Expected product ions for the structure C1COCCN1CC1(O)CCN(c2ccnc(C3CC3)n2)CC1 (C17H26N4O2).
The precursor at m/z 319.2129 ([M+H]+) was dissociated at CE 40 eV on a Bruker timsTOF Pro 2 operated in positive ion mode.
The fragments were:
319.213 100 C17H27N4O2+
301.203 3 C17H25N4O+
232.145 17 C13H18N3O+
220.144 4 C12H18N3O+
218.129 43 C12H16N3O+
216.150 10 C13H18N3+
214.134 16 C13H16N3+
204.113 5 C11H14N3O+
202.134 23 C12H16N3+
184.133 30 C10H18NO2+
162.103 5 C9H12N3+
154.123 2 C9H16NO+
152.107 3 C9H14NO+
149.094 14
148.087 23 C8H10N3+
136.087 5 C7H10N3+
121.076 3 C7H9N2+
120.070 2 C7H8N2+
102.092 7 C5H12NO+
100.076 7 C5H10NO+
CCS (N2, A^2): 183.8
